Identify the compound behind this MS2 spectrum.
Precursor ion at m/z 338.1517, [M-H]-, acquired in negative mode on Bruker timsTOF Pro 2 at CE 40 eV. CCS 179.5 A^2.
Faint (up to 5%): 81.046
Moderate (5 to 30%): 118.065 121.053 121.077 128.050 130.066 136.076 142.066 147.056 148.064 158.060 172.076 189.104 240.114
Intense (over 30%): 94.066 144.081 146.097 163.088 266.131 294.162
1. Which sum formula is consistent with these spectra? C19H21N3O3
2. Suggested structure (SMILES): C1CC(CC(=O)O)c2ccccc2N1C(=O)C1CC1c1cnn(C)c1
